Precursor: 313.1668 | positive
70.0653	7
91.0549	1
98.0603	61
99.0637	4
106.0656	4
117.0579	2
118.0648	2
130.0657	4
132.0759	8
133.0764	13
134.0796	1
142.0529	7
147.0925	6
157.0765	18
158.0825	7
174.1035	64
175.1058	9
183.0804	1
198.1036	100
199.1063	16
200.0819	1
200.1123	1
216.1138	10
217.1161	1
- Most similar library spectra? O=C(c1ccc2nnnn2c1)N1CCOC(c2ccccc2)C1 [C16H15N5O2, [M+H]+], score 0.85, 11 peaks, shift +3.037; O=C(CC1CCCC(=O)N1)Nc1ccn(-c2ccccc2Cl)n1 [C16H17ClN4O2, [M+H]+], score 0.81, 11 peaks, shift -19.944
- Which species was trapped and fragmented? [M+H]+
- What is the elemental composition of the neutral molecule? C17H20N4O2
- Identify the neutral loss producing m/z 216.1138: C5H7NO
- SMILES: Cc1ccc(-n2ccc(NC(=O)CC3CCCC(=O)N3)n2)cc1
- Instrument: Bruker timsTOF Pro 2
- Collision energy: 40 eV
- Collision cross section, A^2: 175.6
